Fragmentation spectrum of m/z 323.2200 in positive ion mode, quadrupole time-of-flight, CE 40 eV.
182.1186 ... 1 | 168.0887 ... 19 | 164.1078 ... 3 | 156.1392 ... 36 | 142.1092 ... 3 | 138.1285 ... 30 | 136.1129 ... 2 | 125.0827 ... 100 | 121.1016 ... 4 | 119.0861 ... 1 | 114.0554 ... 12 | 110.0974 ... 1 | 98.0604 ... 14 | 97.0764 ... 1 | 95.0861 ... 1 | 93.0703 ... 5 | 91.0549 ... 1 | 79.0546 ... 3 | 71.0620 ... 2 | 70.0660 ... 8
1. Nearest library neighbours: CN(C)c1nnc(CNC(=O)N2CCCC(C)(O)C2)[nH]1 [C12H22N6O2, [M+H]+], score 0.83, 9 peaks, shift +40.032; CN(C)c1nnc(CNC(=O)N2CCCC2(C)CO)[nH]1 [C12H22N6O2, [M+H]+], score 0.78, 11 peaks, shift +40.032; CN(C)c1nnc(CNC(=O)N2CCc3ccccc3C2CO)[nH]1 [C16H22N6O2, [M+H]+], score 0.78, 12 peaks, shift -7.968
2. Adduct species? [M+H]+
3. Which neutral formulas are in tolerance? C14H31ClN4O2 (-2.6 ppm), C15H26N6O2 (+3.1 ppm), C20H28F2O (+5.9 ppm); 19 CHNOPSFCl formulas within 10 ppm
4. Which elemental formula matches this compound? C15H26N6O2
5. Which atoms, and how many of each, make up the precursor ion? C15H27N6O2+
6. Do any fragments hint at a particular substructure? 70.0660 = pyrrolinium (proline/pyrrolidine immonium)
7. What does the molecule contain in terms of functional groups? alcohol, urea, pyrrolidine
8. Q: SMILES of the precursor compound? OC1CCCC1C1CCCN1C(=O)NCc1nnc(N(C)C)[nH]1
